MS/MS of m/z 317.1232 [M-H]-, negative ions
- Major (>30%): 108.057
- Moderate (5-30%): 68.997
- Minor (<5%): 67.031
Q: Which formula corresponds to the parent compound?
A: C13H17F3N4O2
Q: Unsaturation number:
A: 6
Q: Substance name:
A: 4-hydroxy-N-(2-methylpyrimidin-4-yl)-4-(trifluoromethyl)azepane-1-carboxamide
Q: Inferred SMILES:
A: Cc1nccc(NC(=O)N2CCCC(O)(C(F)(F)F)CC2)n1
Q: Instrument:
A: Bruker timsTOF Pro 2
Q: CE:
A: 60 eV
Q: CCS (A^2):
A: 166.8
